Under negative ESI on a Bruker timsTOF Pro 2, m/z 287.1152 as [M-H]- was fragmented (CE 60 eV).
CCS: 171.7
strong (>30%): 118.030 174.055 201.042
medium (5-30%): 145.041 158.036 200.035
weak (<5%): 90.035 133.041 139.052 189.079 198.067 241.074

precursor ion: C14H15N4O3-
formula: C14H16N4O3
smiles: COc1ccccc1-c1nnc(NC(=O)C2CCOC2)[nH]1
